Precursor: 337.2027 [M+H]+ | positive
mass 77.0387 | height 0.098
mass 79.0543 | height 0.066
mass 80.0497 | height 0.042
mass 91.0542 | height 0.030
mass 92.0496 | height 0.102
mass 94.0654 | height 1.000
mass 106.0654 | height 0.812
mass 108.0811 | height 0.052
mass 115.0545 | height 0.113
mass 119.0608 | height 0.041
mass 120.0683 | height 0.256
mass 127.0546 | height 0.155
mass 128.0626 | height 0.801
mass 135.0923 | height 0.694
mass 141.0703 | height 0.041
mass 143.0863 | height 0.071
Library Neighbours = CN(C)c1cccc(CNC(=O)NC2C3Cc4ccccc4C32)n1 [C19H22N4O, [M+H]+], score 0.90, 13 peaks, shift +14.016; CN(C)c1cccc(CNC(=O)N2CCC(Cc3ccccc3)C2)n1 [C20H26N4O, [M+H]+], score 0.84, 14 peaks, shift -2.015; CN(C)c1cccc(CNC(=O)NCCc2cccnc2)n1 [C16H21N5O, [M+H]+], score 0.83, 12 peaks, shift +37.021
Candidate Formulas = C20H24N4O (+1.2 ppm), C10H25FN10S (-4.2 ppm), C19H28O5 (+5.2 ppm), C18H34Cl2O (-9.7 ppm); 27 CHNOPSFCl formulas within 10 ppm
Formula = C20H24N4O
Precursor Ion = C20H25N4O+
Fragments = 135.0923 C8H11N2+, 128.0626 C10H8+, 127.0546 C10H7+, 120.0683 C7H8N2+, 115.0545 C9H7+, 106.0654 C7H8N+, 94.0654 C6H8N+, 92.0496 C6H6N+
Diagnostic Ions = 77.0387 = phenyl
Groups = urea; benzene ring; pyridine
Smiles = CN(C)c1cccc(CNC(=O)NCC2C3Cc4ccccc4C23)n1
Instrument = Bruker timsTOF Pro 2
Collision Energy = 60 eV
Ccs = 181.8
